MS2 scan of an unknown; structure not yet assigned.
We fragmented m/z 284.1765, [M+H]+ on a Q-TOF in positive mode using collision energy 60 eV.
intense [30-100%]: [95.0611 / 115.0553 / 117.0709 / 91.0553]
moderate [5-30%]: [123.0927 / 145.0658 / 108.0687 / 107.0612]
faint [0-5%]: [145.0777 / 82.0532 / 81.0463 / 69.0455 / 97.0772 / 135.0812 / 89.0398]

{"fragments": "123.0927 C7H11N2+; 117.0709 C9H9+; 115.0553 C9H7+; 95.0611 C5H7N2+; 91.0553 C7H7+", "diagnostic_ions": "91.0553 = benzyl/tropylium", "formula": "C17H21N3O", "rdbe": "9", "smiles": "CCn1ccnc1C(C)NC(=O)c1ccc2c(c1)CCC2"}
